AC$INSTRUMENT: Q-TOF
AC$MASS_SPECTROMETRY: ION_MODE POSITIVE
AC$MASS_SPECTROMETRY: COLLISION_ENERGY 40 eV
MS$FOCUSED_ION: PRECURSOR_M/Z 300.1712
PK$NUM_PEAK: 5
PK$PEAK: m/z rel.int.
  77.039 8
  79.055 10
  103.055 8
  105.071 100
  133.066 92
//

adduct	[M+H]+
neutral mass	299.1634
formula	C17H21N3O2
fragments	133.066 C9H9O+; 105.071 C8H9+; 103.055 C8H7+; 77.039 C6H5+
diagnostic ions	77.039 = phenyl
smiles	Cc1ccc(C)c(C(=O)N2CCC(c3nc(C)no3)CC2)c1
